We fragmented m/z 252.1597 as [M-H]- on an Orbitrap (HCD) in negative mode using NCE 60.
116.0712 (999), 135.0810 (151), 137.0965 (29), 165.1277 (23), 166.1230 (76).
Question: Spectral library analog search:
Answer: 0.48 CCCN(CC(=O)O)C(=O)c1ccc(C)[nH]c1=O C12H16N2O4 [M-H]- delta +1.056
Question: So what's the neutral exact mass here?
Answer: 253.1678
Question: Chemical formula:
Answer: C14H23NO3
Question: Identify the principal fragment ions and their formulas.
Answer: 166.1230 C10H16NO-; 135.0810 C9H11O-; 116.0712 C5H10NO2-
Question: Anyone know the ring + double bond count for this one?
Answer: 4
Question: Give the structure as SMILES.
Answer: CCC(C(=O)O)N(C)C(=O)CC1CC2CCC1C2
